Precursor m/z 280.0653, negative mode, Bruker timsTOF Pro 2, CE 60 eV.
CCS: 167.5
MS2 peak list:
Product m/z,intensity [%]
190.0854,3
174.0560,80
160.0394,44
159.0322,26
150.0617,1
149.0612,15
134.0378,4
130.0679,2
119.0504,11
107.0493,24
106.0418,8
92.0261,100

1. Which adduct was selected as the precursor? [M-H]-
2. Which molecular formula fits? C13H15NO4S
3. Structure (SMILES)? COc1cccc(C(=O)NC2(C(=O)O)CCSC2)c1
